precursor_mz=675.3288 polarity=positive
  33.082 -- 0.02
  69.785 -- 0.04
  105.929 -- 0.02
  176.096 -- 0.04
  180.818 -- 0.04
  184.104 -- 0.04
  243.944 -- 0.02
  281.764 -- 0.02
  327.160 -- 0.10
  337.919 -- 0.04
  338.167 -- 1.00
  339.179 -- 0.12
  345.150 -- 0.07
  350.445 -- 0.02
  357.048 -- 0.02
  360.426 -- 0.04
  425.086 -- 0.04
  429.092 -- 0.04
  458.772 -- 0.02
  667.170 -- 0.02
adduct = [2M+H]+
neutral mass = 337.1602
formula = C17H21F2N3O2
smiles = C(NC(=O)NCCc1ccc(F)cc1F)C1CC(=O)N(C2CC2)C1
instrument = Bruker timsTOF Pro 2
collision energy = 20 eV
ccs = 236.6
